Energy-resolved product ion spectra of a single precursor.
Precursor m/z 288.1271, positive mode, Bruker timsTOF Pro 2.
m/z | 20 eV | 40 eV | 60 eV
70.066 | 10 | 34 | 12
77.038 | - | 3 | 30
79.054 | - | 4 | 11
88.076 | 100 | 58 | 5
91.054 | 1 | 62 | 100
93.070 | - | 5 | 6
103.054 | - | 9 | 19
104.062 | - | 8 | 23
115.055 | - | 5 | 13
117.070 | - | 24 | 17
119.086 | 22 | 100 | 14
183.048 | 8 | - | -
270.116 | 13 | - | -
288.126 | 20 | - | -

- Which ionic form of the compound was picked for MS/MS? [M+H]+
- Fragment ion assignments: 270.116 C13H20NO3S+; 119.086 C9H11+; 117.070 C9H9+; 104.062 C8H8+; 103.054 C8H7+; 88.076 C4H10NO+; 77.038 C6H5+; 70.066 C4H8N+
- Which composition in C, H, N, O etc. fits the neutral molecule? C13H21NO4S
- Molecular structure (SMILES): Cc1cc(C)c(S(=O)(=O)N(CCO)CCO)cc1C
